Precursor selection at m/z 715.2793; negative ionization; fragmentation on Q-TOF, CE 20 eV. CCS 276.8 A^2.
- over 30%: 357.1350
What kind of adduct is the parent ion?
[2M-H]-
Formula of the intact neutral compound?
C21H18N4O2
Fragment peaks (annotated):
357.1350 C21H17N4O2-
